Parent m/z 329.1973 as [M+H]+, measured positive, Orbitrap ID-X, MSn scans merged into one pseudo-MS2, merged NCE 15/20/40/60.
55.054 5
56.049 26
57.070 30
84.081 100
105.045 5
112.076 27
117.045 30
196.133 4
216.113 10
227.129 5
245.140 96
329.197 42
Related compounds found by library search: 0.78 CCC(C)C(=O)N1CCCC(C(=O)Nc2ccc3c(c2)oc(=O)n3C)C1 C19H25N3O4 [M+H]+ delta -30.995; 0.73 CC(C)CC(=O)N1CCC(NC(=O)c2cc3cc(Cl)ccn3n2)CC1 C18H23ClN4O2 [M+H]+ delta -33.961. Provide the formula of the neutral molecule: C18H24N4O2. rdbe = 9. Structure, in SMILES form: CCC(C)C(=O)N1CCCC(C(=O)NCc2ccnc(C#N)c2)C1.
